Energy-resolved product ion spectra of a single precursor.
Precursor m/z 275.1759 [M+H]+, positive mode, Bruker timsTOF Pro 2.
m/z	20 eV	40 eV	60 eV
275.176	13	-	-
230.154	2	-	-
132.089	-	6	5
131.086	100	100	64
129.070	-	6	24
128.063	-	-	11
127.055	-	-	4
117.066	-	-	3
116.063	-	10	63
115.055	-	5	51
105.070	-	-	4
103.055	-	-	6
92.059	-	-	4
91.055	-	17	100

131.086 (C10H11+) dominates at low energy and 91.055 (C7H7+) at high energy.
1. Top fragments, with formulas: 131.086 C10H11+; 129.070 C10H9+; 128.063 C10H8+; 116.063 C9H8+; 115.055 C9H7+; 91.055 C7H7+
2. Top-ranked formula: C16H22N2O2
3. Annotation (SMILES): CC1OCCN(Cc2ccc3c(c2)CCC3)C1C(N)=O
